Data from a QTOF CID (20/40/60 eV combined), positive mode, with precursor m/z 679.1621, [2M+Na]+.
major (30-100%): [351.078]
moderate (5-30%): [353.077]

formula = C17H16N2O3S
precursor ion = C34H32N4NaO6S2+
